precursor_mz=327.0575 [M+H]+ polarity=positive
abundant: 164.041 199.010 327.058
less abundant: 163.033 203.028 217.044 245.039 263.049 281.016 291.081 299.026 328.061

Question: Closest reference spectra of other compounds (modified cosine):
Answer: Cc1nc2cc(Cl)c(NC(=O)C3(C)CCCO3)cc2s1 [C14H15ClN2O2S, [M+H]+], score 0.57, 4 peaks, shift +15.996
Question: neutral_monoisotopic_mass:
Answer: 326.0492
Question: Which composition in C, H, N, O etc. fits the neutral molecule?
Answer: C14H15ClN2O3S
Question: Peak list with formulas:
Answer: 299.026 C12H12ClN2O3S+, 281.016 C12H10ClN2O2S+, 263.049 C12H11N2O3S+, 199.010 C8H8ClN2S+, 164.041 C8H8N2S+
Question: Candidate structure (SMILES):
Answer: O(CC)C(=O)CCC(=O)Nc1cc2sc(C)nc2cc1Cl
Question: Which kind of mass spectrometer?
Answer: Bruker timsTOF Pro 2
Question: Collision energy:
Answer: stepped 20/40/60 eV
Question: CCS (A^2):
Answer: 178.9
